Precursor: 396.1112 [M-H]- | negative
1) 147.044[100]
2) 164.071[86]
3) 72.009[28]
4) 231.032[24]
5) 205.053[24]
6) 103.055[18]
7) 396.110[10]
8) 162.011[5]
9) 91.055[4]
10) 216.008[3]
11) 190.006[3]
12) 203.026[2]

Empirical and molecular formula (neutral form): C21H20ClN3O3. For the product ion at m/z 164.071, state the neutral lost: C12H9ClN2O. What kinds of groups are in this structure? carboxylic acid; amide; benzene ring; pyrazole; aryl chloride. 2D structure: Cc1[nH]nc(-c2ccc(Cl)cc2)c1CC(=O)NC(Cc1ccccc1)C(=O)O. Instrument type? Orbitrap ID-X, MSn scans merged into one pseudo-MS2. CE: stepped or merged NCE 20/30/40/60.
